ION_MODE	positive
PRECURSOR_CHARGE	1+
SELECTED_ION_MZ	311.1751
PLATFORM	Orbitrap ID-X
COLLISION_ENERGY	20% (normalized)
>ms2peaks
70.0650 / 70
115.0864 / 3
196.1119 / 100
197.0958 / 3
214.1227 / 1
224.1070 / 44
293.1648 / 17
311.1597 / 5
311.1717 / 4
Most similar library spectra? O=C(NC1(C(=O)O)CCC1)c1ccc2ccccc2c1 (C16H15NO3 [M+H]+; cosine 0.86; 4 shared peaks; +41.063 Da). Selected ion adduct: [M+H]+. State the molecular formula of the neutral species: C19H22N2O2. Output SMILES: O=C(NC(c1ccccc1)C(O)c1ccccc1)C1CCCN1.
